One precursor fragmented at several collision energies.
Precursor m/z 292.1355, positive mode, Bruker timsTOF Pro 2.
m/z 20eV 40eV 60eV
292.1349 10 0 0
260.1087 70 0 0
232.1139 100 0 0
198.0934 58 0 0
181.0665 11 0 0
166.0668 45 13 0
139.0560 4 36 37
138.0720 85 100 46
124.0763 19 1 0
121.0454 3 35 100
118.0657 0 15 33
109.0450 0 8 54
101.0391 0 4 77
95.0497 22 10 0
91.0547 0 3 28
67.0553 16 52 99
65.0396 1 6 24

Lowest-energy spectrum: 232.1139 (C14H15FNO+) on top. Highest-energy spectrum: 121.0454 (C8H6F+) on top.
ADDUCT	[M+H]+
FRAGMENTS	260.1087 C15H15FNO2+, 232.1139 C14H15FNO+, 198.0934 C10H13FNO2+, 181.0665 C10H10FO2+, 166.0668 C9H9FNO+, 139.0560 C8H8FO+, 138.0720 C8H9FN+, 121.0454 C8H6F+
FORMULA	C16H18FNO3
SMILES	COC(=O)C(CNC(=O)C1CC=CC1)c1ccc(F)cc1
